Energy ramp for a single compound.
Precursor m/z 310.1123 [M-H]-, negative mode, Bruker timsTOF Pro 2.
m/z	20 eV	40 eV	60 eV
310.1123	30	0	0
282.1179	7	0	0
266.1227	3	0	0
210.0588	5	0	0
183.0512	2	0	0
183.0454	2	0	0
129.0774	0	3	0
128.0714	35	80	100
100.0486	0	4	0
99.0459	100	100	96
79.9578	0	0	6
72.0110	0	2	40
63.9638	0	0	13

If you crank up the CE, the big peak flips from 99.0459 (C5H7O2-) to 128.0714 (C6H10NO2-).
Assigned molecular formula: C15H21NO4S
SMILES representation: CCc1ccc(CS(=O)(=O)N2CC(C)(C)C2C(=O)O)cc1
